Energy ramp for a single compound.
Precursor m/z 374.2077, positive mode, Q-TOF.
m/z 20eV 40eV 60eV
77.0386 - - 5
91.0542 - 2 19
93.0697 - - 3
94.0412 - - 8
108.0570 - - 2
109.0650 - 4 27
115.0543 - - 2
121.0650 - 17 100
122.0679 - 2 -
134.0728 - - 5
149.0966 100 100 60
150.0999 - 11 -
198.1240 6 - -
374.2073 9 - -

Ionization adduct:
[M+H]+
Top-ranked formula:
C20H27N3O4
Candidate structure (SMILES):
CC(C)(C(=O)N1CCOC(c2noc(C(C)C)n2)C1)c1ccc(OC)cc1
